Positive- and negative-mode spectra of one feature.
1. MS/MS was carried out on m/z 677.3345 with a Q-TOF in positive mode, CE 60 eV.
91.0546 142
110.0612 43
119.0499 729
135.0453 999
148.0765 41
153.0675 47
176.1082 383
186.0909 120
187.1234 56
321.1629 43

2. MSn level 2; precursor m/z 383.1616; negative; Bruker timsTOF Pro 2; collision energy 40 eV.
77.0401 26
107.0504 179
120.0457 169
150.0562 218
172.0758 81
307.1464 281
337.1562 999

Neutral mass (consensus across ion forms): 338.1636 from 677.3345 as [2M+H]+, 338.1634 from 383.1616 as [M+HCOO]-
- Suggest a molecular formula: C20H22N2O3
- Peak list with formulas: from the [M+HCOO]- precursor, 337.1562 C20H21N2O3-; 307.1464 C19H19N2O2-; 150.0562 C8H8NO2-; 120.0457 C7H6NO-; 107.0504 C7H7O-
- Putative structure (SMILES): CN1C(=O)CC(CNC(=O)c2cccc(CO)c2)C1c1ccccc1
